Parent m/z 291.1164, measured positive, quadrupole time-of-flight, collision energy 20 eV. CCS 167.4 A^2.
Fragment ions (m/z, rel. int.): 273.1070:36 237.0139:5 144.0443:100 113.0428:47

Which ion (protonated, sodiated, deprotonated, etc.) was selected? [M+H]+
Suggest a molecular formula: C15H18N2O2S
Fragmentation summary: 273.1070 C15H17N2OS+, 144.0443 C9H6NO+, 113.0428 C6H9S+
So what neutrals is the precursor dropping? H2O (water) to 273.1070
Canonical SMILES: O=C(NCC1(O)CCSCC1)c1cc2ccccc2[nH]1
